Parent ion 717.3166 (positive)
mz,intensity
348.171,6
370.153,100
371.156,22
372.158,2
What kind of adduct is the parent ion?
[2M+Na]+
Formula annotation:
C21H21N3O2
Which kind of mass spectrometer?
Bruker timsTOF Pro 2
Which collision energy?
20 eV
CCS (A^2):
250.3
